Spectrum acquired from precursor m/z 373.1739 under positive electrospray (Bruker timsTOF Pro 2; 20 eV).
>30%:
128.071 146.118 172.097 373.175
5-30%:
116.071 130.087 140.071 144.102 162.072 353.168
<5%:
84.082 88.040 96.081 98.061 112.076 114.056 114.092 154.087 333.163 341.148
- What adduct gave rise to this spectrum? [M+H]+
- Anyone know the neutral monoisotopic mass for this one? 372.1661
- From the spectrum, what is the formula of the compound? C18H23F3N2O3
- Identify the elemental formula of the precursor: C18H24F3N2O3+
- Assign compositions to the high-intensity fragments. 353.168 C18H23F2N2O3+; 172.097 C8H14NO3+; 146.118 C7H16NO2+; 130.087 C6H12NO2+; 128.071 C6H10NO2+
- Contained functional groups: methoxy; urea; benzene ring; morpholine; trifluoromethyl
- Annotation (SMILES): COCC1CN(C(=O)NC2CC2c2ccccc2C(F)(F)F)CC(C)O1
